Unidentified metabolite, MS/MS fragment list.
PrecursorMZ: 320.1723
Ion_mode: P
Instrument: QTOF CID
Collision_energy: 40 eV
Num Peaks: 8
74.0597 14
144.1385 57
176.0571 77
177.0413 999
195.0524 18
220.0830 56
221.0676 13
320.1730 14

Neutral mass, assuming [M+H]+: 320.1723 - 1.0073 = 319.1650 Da.
Of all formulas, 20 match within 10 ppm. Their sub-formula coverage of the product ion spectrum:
C15H21N5O3 +1.8 ppm, 100%
C15H29NO2S2 +3.3 ppm, 100%
C13H26N3O4P -3.4 ppm, 100%
Result: C15H21N5O3 (+1.8 ppm, RDBE 8). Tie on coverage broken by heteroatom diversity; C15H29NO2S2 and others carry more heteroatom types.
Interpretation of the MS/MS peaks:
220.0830 C9H10N5O2+, loss of C6H12O
177.0413 C7H5N4O2+, loss of C8H17NO
176.0571 C7H6N5O+, loss of C8H16O2
144.1385 C8H18NO+, loss of C7H4N4O2
Substructures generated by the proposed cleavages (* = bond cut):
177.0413 *C(=O)c1n[nH]c2c(=O)n(C)cnc12
144.1385 *N1CCOCC(C(C)C)C1
The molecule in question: 6-methyl-3-[6-(propan-2-yl)-1,4-oxazepane-4-carbonyl]-1H,6H,7H-pyrazolo[4,3-d]pyrimidin-7-one (C15H21N5O3), SMILES CC(C)C1COCCN(C(=O)c2n[nH]c3c(=O)n(C)cnc23)C1.
